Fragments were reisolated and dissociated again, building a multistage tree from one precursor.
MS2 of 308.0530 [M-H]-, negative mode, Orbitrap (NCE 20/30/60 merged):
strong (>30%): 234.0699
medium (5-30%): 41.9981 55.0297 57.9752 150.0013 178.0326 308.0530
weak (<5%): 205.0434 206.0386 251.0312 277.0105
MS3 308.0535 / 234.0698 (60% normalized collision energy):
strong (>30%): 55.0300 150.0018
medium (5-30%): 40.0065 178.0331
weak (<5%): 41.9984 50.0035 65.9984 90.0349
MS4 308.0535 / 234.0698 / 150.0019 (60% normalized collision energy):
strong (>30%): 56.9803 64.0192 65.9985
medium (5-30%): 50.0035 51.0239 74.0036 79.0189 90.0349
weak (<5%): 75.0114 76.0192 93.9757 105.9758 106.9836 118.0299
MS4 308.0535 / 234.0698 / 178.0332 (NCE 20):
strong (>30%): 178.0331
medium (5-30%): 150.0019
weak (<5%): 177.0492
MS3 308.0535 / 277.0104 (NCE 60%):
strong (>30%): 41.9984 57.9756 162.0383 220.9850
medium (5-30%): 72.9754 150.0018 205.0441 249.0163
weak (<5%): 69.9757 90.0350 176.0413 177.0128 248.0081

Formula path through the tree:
C13H14N3O2S2-, minus CH5N gives C12H9N2O2S2-
{"formula": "C13H15N3O2S2", "smiles": "C1CCCc2c1sc1nc(SCC(=O)NC)[nH]c(=O)c21"}
